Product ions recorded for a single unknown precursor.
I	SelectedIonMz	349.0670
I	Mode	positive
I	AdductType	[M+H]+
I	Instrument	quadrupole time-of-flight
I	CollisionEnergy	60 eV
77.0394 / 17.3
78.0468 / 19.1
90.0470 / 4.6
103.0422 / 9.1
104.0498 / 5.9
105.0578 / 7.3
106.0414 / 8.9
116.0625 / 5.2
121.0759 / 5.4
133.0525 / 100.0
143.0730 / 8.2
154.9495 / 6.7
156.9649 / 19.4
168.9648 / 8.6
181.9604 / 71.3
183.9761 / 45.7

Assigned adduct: [M+H]+. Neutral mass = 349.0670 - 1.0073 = 348.0597 Da.
Allowing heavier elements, C15H17BrN4O fits at +3.3 ppm (RDBE 9).
The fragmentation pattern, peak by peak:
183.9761 C7H7BrN+, loss of C8H11N3O
181.9604 C7H5BrN+, loss of C8H13N3O
168.9648 C7H6Br+, loss of C8H12N4O
156.9649 C6H6Br+, loss of C9H12N4O
154.9495 C6H4Br+, loss of C9H14N4O
105.0578 C7H7N+, loss of C8H11BrN3O
103.0422 C7H5N+, loss of C8H13BrN3O
78.0468 C6H6+, loss of C9H12BrN4O
77.0394 C6H5+, loss of C9H13BrN4O; phenyl
Fragmentation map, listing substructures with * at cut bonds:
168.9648 *C(*)c1ccc(Br)cc1
156.9649 *c1ccc(Br)cc1
154.9495 *c1ccc(Br)cc1
78.0468 *c1ccc(*)cc1
Correct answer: Cc1cnn(C2CN(C(C(N)=O)c3ccc(Br)cc3)C2)c1 with formula C15H17BrN4O
